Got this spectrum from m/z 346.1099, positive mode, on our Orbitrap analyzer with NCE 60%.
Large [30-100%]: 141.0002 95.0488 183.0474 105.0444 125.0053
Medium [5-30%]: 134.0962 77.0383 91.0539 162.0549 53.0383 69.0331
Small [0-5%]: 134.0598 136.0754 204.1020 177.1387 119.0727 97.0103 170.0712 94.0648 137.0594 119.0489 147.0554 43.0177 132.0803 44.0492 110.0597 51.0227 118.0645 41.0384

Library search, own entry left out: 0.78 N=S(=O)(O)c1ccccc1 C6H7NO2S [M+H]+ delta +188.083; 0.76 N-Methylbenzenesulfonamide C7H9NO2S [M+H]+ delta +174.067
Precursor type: [M+H]+
Formula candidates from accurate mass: C18H19NO4S (-2.5 ppm), C9H18F3N7S2 (+2.6 ppm), C9H18F6N3O2P (-4.2 ppm); 41 CHNOPSFCl formulas within 5 ppm
Which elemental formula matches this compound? C18H19NO4S
Annotate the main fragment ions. 183.0474 C9H11O2S+, 141.0002 C6H5O2S+, 134.0962 C9H12N+, 125.0053 C6H5OS+, 77.0383 C6H5+
Q: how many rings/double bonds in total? 10
Q: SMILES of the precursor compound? CC(=O)c1cccc(NC(=O)CCCS(=O)(=O)c2ccccc2)c1
